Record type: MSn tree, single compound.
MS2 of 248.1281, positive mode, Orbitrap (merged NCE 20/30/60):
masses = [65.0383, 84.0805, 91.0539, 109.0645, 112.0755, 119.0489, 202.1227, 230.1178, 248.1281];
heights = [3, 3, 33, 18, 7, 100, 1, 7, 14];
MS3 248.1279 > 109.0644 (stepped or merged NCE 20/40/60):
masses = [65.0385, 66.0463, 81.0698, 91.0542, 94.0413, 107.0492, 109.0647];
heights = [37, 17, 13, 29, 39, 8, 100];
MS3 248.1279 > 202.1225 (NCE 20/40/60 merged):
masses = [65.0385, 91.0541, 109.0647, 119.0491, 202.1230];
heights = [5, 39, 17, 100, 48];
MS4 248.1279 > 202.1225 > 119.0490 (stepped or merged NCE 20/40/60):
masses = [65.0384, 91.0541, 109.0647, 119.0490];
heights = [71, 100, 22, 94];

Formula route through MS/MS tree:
C14H18NO3+ -(CH2O2)-> C13H16NO+ -(C5H9N)-> C8H7O+
Adduct	[M+H]+
Formula	C14H17NO3
Smiles	C1CCN(C(=O)c2ccc(C)cc2)CC1C(=O)O
